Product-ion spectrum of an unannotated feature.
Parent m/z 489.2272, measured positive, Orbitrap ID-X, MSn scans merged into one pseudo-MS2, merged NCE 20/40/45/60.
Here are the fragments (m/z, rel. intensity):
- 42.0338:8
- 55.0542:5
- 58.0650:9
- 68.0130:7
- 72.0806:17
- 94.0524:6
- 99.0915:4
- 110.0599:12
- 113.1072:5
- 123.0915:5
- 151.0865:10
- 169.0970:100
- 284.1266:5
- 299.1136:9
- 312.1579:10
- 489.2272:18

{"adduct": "[M+H]+", "formula": "C23H32N6O4S", "groups": "tertiary amine, sulfonamide, benzene ring, piperazine, imidazole", "smiles": "C(CC)c1nc(C)c2c(=O)nc(-c3cc(S(=O)(=O)N4CCN(CC)CC4)ccc3OCC)[nH]n12"}
